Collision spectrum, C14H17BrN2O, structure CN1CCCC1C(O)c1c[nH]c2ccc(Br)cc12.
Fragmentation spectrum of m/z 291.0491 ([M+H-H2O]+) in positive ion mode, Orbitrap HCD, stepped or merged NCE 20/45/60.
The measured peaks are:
strong (>30%): 291.049 [C14H16BrN2+]
medium (5-30%): 84.081 [C5H10N+] 96.081 [C6H10N+] 130.065 [C9H8N+] 183.092 [C12H11N2+] 207.976 [C9H7BrN+] 211.123 [C14H15N2+] 212.131 [C14H16N2+]
